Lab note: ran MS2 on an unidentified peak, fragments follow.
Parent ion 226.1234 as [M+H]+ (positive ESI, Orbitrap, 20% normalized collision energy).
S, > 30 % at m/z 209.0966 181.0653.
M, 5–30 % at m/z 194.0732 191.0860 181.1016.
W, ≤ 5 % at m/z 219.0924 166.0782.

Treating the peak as [M+H]+ leaves a neutral of 226.1234 - 1.0073 = 225.1161 Da.
4 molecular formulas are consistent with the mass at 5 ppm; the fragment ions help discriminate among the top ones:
C12H16FNO2 -1.7 ppm, 0%
C7H17ClFN5 +2.1 ppm, 74%
C15H15NO +3.4 ppm, 88%
C5H16FN7S -4.7 ppm, 0%
m/z 181.1016: C14H13+ (C15H15NO); unassigned (C7H17ClFN5).
The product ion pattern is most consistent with C15H15NO (mass error +3.4 ppm, RDBE 9).
Subformula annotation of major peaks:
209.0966 C15H13O+, loss of ammonia (H3N)
194.0732 C14H10O+, loss of CH6N
191.0860 C15H11+, loss of H5NO
181.1016 C14H13+, loss of CH3NO
181.0653 C13H9O+, loss of C2H7N
Substructure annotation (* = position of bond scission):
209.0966 *C1CC1c1ccc(-c2cccc(O)c2)cc1
194.0732 *CC(*)c1ccc(-c2cccc(O)c2)cc1
191.0860 *c1cccc(-c2ccc(C3CC3*)cc2)c1
181.0653 *C(*)c1ccc(-c2cccc(O)c2)cc1
Everything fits OG-L002, C15H15NO, SMILES NC1CC1c1ccc(-c2cccc(O)c2)cc1.
Exact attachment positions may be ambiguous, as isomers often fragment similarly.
